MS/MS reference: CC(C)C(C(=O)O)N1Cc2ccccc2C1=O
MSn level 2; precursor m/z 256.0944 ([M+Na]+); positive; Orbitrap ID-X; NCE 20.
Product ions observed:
MZ: [256.0940,215.0539,210.0178,171.0639]
ab: [1.00,0.39,0.07,0.14]
